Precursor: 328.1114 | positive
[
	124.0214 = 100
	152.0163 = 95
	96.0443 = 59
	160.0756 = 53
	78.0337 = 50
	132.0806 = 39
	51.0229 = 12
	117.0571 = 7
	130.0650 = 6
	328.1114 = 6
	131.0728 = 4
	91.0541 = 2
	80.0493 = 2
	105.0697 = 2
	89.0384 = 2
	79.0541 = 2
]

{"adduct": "[M+H]+", "formula": "C17H17N3O2S", "precursor_ion": "C17H18N3O2S+", "diagnostic_ions": "91.0541 = benzyl/tropylium", "smiles": "O=C(CSc1ccccn1)NCc1ccc2c(c1)CCC(=O)N2", "name": "N-[(2-oxo-1,2,3,4-tetrahydroquinolin-6-yl)methyl]-2-(pyridin-2-ylsulfanyl)acetamide", "instrument": "Orbitrap ID-X, MSn scans merged into one pseudo-MS2", "collision_energy": "stepped or merged NCE 15/20/30/40/60"}
